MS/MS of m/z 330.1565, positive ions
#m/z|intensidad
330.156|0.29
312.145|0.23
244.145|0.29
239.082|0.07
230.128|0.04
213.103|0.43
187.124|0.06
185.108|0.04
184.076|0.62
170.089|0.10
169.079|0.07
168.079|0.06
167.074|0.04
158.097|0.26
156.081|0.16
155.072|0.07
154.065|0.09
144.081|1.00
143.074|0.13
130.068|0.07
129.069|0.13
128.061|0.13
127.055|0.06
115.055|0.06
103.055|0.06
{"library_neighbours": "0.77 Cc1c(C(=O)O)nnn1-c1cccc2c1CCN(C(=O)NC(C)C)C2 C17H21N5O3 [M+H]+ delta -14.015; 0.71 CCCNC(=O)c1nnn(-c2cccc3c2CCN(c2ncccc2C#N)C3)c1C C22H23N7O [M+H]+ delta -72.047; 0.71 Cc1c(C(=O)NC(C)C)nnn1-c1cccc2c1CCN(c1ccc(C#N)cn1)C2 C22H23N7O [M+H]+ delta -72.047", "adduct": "[M+H]+", "candidate_formulas": "C16H19N5O3 (+1.3 ppm), C12H24FNO8 (+1.9 ppm), C16H19F4N3 (-6.9 ppm), C12H25ClFN3O4 (-7.7 ppm); 40 CHNOPSFCl formulas within 10 ppm", "formula": "C16H19N5O3", "fragments": "312.145 C16H18N5O2+; 184.076 C12H10NO+; 144.081 C10H10N+; 143.074 C10H9N+; 115.055 C9H7+", "smiles": "c1(C(=O)O)nnn(-c2cccc3c2CCN(C(=O)NCC)C3)c1C", "name": "1-[2-(ethylcarbamoyl)-1,2,3,4-tetrahydroisoquinolin-5-yl]-5-methyl-1H-1,2,3-triazole-4-carboxylic acid", "instrument": "Bruker timsTOF Pro 2", "collision_energy": "20/40/60 eV combined", "ccs": "179.8"}
